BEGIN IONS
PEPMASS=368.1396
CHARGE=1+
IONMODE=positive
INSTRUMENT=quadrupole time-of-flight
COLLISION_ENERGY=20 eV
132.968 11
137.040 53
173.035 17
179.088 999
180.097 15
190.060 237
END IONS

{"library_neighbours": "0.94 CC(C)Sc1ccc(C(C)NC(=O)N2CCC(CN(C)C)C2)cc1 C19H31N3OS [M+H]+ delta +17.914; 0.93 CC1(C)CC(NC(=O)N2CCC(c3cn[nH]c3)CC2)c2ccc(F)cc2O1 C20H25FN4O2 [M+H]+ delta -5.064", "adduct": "[M+H]+", "formula": "C20H18FN3O3", "fragments": "190.060 C9H8N3O2+; 179.088 C11H12FO+; 137.040 C8H6FO+", "smiles": "CC1(C)CC(NC(=O)c2n[nH]c(=O)c3ccccc23)c2cc(F)ccc2O1"}
